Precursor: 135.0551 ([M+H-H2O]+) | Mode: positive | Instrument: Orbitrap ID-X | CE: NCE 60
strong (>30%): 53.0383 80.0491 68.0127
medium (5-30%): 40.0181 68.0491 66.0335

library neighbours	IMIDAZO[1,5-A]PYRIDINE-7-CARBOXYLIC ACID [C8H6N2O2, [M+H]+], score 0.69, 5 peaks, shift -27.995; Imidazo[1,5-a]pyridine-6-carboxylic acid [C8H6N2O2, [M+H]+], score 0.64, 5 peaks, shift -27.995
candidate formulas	C7H8N2O2 (-1.2 ppm)
formula	C7H8N2O2
precursor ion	C7H7N2O+
smiles	O=C(O)c1cn[nH]c1C1CC1
